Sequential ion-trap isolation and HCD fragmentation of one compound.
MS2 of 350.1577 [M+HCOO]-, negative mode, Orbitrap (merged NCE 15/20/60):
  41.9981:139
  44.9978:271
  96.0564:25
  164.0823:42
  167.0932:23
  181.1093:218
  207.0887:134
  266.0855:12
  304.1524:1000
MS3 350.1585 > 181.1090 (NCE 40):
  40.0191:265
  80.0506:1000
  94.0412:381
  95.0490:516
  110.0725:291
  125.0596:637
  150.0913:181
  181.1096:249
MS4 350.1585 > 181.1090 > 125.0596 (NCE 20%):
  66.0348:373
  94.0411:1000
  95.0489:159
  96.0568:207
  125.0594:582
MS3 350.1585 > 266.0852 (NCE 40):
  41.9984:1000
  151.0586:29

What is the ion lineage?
C14H20N7O4- -(C6H7N3O3)-> C8H13N4O- -(C3H6N)-> C5H7N3O-
FORMULA	C13H19N7O2
SMILES	COCc1nc2n(n1)CC(NC(=O)Nc1cnn(C)c1)CC2
